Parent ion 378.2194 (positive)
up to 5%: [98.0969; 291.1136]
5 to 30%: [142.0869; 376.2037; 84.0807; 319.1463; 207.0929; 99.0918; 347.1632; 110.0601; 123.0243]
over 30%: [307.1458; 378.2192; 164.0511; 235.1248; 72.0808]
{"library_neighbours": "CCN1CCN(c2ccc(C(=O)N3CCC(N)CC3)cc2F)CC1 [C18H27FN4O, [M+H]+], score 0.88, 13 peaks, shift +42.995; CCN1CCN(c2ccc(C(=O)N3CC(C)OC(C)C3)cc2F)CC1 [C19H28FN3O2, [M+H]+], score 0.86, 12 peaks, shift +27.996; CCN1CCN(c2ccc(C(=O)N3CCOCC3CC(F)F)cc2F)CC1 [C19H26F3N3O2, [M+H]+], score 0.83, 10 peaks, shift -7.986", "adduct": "[M+H]+", "neutral_mass": "377.2115", "formula": "C20H28FN3O3", "smiles": "CCN1CCN(c2ccc(C(=O)N3CCC(C(=O)OC)CC3)cc2F)CC1", "instrument": "Bruker timsTOF Pro 2", "collision_energy": "40 eV", "ccs": "207.7"}
